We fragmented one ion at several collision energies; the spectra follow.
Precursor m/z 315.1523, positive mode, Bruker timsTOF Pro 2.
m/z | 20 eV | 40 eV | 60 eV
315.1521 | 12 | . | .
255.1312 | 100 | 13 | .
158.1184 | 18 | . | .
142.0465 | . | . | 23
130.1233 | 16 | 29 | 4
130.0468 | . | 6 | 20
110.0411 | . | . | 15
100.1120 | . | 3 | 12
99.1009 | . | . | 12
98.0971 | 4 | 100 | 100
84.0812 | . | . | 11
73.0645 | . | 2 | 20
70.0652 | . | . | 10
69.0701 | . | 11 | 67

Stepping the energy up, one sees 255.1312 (C13H17F2N2O+) lose its lead to 98.0971 (C6H12N+).
{"adduct": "[M+H]+", "fragments": "255.1312 C13H17F2N2O+, 158.1184 C8H16NO2+, 142.0465 C7H6F2N+, 130.1233 C7H16NO+, 130.0468 C6H6F2N+, 100.1120 C6H14N+, 98.0971 C6H12N+, 84.0812 C5H10N+", "formula": "C15H20F2N2O3", "smiles": "COC(=O)C(NCC(=O)Nc1ccc(F)cc1F)C(C)(C)C"}
